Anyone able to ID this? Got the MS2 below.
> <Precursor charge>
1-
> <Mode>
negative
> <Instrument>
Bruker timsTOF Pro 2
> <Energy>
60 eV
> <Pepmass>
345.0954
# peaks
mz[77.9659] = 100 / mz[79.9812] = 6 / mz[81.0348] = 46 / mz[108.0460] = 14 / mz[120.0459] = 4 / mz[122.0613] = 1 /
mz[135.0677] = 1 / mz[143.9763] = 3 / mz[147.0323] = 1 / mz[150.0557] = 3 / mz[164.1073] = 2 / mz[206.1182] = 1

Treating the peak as [M-H]- leaves a neutral of 345.0954 + 1.0073 = 346.1027 Da.
10 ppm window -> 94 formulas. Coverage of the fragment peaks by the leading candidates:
C13H20FN4O2PS -0.5 ppm, 100%
C12H16F2N6O2S +0.9 ppm, 100%
C14H22N2O4S2 +1.7 ppm, 100%
C9H17F3N6O3S -2.4 ppm, 100%
C10H18F3N4O4P +2.6 ppm, 100%
Candidate C14H22N2O4S2 preferred (+1.7 ppm, RDBE 5); candidates such as C12H16F2N6O2S achieve the same coverage only with more heteroatom kinds.
Observed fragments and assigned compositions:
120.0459 C7H6NO-, loss of C7H15NO3S2
108.0460 C6H6NO-, loss of C8H15NO3S2
81.0348 C5H5O-, loss of C9H16N2O3S2
79.9812 H2NO2S-, loss of C14H19NO2S
77.9659 NO2S-, loss of C14H21NO2S
Structure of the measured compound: 4-(2,2-diethylthiomorpholine-4-carbonyl)-5-methylfuran-2-sulfonamide, C14H22N2O4S2, CCC1(CC)CN(C(=O)c2cc(S(N)(=O)=O)oc2C)CCS1.
